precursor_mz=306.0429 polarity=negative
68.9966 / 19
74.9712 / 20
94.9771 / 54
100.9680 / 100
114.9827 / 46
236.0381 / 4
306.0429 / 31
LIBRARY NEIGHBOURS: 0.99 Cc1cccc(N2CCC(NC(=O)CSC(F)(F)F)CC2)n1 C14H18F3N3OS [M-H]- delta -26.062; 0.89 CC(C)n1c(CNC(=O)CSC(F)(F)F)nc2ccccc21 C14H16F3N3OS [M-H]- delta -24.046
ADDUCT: [M-H]-
NEUTRAL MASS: 307.0490
CANDIDATE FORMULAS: C17H10ClN3O (-3.5 ppm), C12H12F3NO3S (+3.8 ppm), C11H15Cl2F4N (-5.2 ppm), C13H5F4N5 (+6.7 ppm), C7H15F2N3O4S2 (+9.7 ppm); 61 CHNOPSFCl formulas within 10 ppm
FORMULA: C12H12F3NO3S
FRAGMENTS: 236.0381 C11H10NO3S-, 114.9827 C2H2F3S-, 100.9680 CF3S-, 94.9771 C2HF2S-, 74.9712 C2FS-, 68.9966 CF3-
SMILES: O=C(CSC(F)(F)F)NCc1ccc2c(c1)OCCO2
INSTRUMENT: Bruker timsTOF Pro 2
COLLISION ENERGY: 20 eV
CCS: 168.8
